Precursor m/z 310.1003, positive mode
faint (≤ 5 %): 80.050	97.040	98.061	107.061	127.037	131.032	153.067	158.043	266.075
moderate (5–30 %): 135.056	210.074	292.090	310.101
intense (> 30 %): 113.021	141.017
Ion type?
[M+H]+
Calculate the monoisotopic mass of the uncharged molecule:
309.0925
Which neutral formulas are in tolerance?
C14H13F2N3O3 (+1.7 ppm), C8H15F4N3O5 (-5.7 ppm), C9H13F6N3O2 (+5.9 ppm), C13H15N3O6 (-9.9 ppm); 49 CHNOPSFCl formulas within 10 ppm
Give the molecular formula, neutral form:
C14H13F2N3O3
Top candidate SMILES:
O=C(NC1COCC1Oc1cn[nH]c1)c1ccc(F)c(F)c1
Instrument:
Bruker timsTOF Pro 2
CE:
stepped 20/40/60 eV
CCS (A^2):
163.9
